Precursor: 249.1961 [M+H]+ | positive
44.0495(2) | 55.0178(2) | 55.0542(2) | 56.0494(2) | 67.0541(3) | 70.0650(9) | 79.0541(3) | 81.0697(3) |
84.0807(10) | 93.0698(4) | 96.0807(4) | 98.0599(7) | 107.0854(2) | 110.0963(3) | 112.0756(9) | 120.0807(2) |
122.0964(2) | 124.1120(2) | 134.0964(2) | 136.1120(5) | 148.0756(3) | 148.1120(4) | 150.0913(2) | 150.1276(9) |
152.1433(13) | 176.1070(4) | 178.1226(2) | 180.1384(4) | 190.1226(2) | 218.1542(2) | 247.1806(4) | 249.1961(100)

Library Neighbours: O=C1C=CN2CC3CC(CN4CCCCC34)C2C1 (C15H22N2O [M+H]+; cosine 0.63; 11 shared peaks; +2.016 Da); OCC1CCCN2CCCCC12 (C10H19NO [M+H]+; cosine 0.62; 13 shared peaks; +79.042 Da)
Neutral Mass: 248.1889
Candidate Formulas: C15H24N2O (-0.2 ppm), C12H25FN2O2 (-4.8 ppm)
Formula: C15H24N2O
Fragments: 152.1433 C10H18N+, 150.1276 C10H16N+, 148.1120 C10H14N+, 136.1120 C9H14N+, 112.0756 C6H10NO+, 98.0599 C5H8NO+, 84.0807 C5H10N+, 70.0650 C4H8N+
Diagnostic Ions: 84.0807 = tetrahydropyridinium (piperidine type)
Rdbe: 5
Class: Matrine alkaloids
Np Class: Alkaloids; Lysine alkaloids; Quinolizidine alkaloids
Smiles: O=C1CCCC2C3CCCN4CCCC(CN12)C34
Name: Sophoridine
Reported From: Sophora flavescens, Sophora alopecuroides and 16 more
Instrument: Orbitrap ID-X
Collision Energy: 60% (normalized)
